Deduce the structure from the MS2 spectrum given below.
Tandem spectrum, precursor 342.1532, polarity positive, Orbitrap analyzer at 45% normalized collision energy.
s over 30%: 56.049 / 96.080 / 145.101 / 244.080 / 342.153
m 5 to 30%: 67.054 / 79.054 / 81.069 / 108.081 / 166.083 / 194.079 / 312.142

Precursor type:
[M+H]+
From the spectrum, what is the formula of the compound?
C15H18F3N5O
Which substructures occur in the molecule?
aniline nitrogen, piperidine, trifluoromethyl
What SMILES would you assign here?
n1c(N2CCC3(CCO3)CC2)c(C)c(C)c2nnc(C(F)(F)F)n12
Known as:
7-[7,8-dimethyl-3-(trifluoromethyl)-[1,2,4]triazolo[4,3-b]pyridazin-6-yl]-1-oxa-7-azaspiro[3.5]nonane
